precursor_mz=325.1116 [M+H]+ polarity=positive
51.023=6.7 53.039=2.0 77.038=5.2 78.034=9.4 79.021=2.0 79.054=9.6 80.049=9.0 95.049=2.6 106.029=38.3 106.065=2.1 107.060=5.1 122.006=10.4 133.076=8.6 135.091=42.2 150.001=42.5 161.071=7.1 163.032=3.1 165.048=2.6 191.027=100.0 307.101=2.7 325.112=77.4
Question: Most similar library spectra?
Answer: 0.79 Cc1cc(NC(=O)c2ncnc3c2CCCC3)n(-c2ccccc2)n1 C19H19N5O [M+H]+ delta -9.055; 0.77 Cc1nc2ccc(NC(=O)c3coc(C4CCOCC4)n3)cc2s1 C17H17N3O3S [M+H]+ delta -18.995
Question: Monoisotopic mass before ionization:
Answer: 324.1045
Question: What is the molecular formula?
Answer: C17H16N4OS
Question: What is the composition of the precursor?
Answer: C17H17N4OS+
Question: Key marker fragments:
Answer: 77.038 = phenyl
Question: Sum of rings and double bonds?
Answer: 12
Question: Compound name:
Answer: N-(2-Methyl-1,3-benzothiazol-5-yl)-5,6,7,8-tetrahydroquinazoline-4-carboxamide
Question: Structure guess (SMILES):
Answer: Cc1nc2cc(NC(=O)c3ncnc4c3CCCC4)ccc2s1
Question: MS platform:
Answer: Orbitrap ID-X, MSn scans merged into one pseudo-MS2
Question: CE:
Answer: merged NCE 20/40/45/60
